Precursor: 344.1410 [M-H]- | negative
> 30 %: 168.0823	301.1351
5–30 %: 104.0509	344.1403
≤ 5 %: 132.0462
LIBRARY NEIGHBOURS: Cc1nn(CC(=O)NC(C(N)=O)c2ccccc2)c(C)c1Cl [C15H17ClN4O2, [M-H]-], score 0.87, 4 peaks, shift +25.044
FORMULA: C21H19N3O2
RDBE: 14
SMILES: Cc1nc(-c2ccccc2)ccc1C(=O)NC(C(N)=O)c1ccccc1
INSTRUMENT: Bruker timsTOF Pro 2
COLLISION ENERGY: stepped 20/40/60 eV
CCS: 191.9
